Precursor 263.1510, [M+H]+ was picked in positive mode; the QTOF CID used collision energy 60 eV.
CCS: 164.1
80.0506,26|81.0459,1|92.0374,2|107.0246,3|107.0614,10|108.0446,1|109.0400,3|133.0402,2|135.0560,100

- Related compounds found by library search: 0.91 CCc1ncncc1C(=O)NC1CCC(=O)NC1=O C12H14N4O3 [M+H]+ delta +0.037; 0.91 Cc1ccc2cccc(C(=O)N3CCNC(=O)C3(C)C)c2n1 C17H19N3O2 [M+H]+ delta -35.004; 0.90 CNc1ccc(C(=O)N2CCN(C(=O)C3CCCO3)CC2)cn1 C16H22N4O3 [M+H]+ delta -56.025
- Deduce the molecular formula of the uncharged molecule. C13H18N4O2
- Give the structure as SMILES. CCC(=O)N1CCN(C(=O)c2cnn3c2CCC3)C1
- What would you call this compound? 1-(3-{4H,5H,6H-pyrrolo[1,2-b]pyrazole-3-carbonyl}imidazolidin-1-yl)propan-1-one
